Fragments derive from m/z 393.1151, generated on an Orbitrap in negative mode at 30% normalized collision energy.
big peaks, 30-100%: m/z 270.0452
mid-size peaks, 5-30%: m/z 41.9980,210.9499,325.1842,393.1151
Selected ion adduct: [M-H]-
Which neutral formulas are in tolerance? C15H23F5O4S (-3.4 ppm), C12H28Cl2N4O4S (+3.9 ppm), C18H20ClFN4O3 (+4.0 ppm); 85 CHNOPSFCl formulas within 5 ppm
Empirical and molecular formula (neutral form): C18H20ClFN4O3
Fragment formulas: 270.0452 C11H10ClFN3O2-; 41.9980 CNO-
Single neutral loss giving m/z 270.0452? C7H9NO
Unsaturation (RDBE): 10
Suggested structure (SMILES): O=C(NC1CC(=O)N(C2CC2)C1)NC1CCN(c2ccc(F)c(Cl)c2)C1=O
